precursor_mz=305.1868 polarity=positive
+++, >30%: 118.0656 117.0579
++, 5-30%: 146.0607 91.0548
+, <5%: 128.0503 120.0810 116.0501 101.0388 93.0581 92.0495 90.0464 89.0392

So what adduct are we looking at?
[M+H]+
Molecular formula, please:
C17H24N2O3
Proposed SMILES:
CCC(CC)C(NC(=O)C1CC1c1cccnc1)C(=O)OC
Instrument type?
Bruker timsTOF Pro 2
CE:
60 eV
Collision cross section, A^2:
186.1
